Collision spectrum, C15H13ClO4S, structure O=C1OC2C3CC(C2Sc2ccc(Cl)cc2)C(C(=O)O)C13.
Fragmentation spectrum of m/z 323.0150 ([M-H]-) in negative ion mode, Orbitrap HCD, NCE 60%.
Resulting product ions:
strong (>30%): 71.013 142.972
medium (5-30%): 115.003
